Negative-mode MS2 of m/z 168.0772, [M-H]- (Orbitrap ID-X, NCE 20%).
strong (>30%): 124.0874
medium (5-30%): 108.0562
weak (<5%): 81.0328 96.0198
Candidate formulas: C7H11N3O2 (-3.8 ppm). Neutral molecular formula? C7H11N3O2. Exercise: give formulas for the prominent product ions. 124.0874 C6H10N3-, 108.0562 C5H6N3-, 96.0198 C3H2N3O-, 81.0328 C3H3N3-. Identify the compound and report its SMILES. CC(C)C(C(=O)O)c1ncn[nH]1.
